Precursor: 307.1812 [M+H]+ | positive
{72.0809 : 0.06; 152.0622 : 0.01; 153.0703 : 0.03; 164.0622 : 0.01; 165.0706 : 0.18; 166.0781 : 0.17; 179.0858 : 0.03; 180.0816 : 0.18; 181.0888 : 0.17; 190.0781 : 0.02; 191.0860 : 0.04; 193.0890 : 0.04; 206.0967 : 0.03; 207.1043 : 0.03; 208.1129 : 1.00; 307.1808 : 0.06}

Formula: C20H22N2O
Precursor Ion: C20H23N2O+
Fragments: 208.1129 C15H14N+; 180.0816 C13H10N+; 165.0706 C13H9+
Smiles: CC(Nc1ccc2c(c1)Cc1ccccc1-2)C(=O)N1CCCC1
Name: 2-[(9H-fluoren-2-yl)amino]-1-(pyrrolidin-1-yl)propan-1-one
Instrument: Bruker timsTOF Pro 2
Collision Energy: stepped 20/40/60 eV
Ccs: 180.1
